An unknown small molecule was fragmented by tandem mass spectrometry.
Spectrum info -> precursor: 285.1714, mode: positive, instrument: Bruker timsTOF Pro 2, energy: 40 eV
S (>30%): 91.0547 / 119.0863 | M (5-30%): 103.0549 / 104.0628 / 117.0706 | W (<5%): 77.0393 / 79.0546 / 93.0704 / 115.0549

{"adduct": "[M+H]+", "formula": "C16H20N4O", "smiles": "CCc1ccc(CN(C(=O)c2n[nH]nc2C)C2CC2)cc1"}
